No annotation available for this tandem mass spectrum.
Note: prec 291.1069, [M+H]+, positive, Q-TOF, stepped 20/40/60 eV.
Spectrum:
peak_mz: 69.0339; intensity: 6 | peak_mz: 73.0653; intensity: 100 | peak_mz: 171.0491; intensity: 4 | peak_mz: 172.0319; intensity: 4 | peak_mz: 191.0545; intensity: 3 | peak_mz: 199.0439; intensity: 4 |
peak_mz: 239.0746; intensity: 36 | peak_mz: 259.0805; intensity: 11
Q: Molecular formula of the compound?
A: C11H13F3N4O2
Q: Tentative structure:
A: COC(C)(C)c1nc(-c2cn(C)nc2C(F)(F)F)no1
